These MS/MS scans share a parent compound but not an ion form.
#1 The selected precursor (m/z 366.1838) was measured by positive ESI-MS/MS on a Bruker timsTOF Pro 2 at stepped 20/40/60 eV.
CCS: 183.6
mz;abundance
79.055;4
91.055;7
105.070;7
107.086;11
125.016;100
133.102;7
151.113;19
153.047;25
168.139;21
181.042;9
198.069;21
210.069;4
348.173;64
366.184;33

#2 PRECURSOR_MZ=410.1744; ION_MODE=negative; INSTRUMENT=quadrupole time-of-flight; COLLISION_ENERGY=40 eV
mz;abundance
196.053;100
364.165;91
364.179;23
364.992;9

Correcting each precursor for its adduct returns 365.1765 from 366.1838 as [M+H]+; 365.1762 from 410.1744 as [M+HCOO]-.
1. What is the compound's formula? C20H28ClNO3
2. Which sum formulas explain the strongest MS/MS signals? from the [M+HCOO]- precursor, 196.053 C10H11ClNO-
3. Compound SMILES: CC(Cc1ccccc1Cl)C(=O)NCC1CCC2(CCOCC2)C1O
